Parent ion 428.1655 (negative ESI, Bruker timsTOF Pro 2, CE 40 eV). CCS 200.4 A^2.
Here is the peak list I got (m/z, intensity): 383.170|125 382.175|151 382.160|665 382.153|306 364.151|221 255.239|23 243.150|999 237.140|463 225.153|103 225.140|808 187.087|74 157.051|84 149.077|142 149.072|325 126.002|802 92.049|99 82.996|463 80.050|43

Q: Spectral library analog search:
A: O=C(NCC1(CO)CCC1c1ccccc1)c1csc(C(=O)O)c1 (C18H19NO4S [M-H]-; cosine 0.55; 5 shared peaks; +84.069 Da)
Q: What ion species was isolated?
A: [M+CH3COO]-
Q: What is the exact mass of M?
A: 369.1522
Q: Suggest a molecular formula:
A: C17H24FN3O3S
Q: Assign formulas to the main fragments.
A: 243.150 C15H19N2O-, 237.140 C13H18FN2O-, 225.140 C15H17N2-, 187.087 C11H11N2O-, 149.077 C10H10F-, 149.072 C8H9N2O-, 92.049 C6H6N-, 80.050 C5H6N-
Q: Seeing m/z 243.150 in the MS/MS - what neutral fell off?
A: C4H8FNO4S
Q: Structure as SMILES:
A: CS(=O)(=O)N1CCN(C(=O)CN2CCCC2c2ccc(F)cc2)CC1
